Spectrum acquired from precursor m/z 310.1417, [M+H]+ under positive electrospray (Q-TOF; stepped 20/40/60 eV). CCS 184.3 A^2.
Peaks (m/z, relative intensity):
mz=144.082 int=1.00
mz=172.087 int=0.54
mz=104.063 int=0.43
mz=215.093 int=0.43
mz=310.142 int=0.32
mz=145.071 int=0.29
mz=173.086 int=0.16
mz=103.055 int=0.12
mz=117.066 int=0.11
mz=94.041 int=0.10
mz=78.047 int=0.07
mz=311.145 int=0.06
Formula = C15H15N7O
Smiles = CC(NC(=O)c1nccnc1N)c1ccc(-n2ccnn2)cc1
